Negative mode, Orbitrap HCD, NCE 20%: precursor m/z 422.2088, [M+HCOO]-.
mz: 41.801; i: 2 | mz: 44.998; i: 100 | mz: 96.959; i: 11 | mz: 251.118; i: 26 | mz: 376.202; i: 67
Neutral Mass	377.2103
Formula	C23H27N3O2
Fragments	376.202 C23H26N3O2-; 251.118 C16H15N2O-
Smiles	O=C(Nc1ccc2c(c1)CN(C(=O)c1ccccc1)CC2)NC1CCCCC1
